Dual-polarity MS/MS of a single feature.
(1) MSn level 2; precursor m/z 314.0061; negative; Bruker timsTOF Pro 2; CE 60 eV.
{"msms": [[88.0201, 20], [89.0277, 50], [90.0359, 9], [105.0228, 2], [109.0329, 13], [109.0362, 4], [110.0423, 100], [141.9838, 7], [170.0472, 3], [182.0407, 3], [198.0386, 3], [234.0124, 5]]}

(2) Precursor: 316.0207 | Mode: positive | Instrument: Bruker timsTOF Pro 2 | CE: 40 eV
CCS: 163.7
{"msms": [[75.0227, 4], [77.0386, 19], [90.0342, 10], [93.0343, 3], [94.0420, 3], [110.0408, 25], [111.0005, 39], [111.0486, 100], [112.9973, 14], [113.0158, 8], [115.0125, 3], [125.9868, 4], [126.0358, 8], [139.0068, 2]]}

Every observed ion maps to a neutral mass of 315.0134 from 314.0061 as [M-H]-; 315.0134 from 316.0207 as [M+H]+.
1. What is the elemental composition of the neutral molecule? C13H11ClFNO3S
2. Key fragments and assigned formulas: from the [M+H]+ precursor, 125.9868 C6H3ClO+; 110.0408 C6H5FN+; 90.0342 C6H4N+; 77.0386 C6H5+; 75.0227 C6H3+
3. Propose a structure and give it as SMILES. COc1ccc(Cl)cc1S(=O)(=O)Nc1ccccc1F
4. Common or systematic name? 5-chloro-N-(2-fluorophenyl)-2-methoxybenzene-1-sulfonamide
